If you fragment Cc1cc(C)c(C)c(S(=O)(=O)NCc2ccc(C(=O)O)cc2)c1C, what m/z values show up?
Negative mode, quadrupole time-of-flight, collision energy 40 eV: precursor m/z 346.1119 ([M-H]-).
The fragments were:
strong, over 30%: 212.0752 [C10H14NO2S-] | medium, 5 to 30%: 64.9702 [HO2S-]	170.0289 [C7H8NO2S-] | weak, up to 5%: 63.9626 [O2S-]	78.9732 [HNO2S-]	148.1137	152.0175 [C7H6NOS-]	183.0492 [C9H11O2S-]
CCS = 177.1
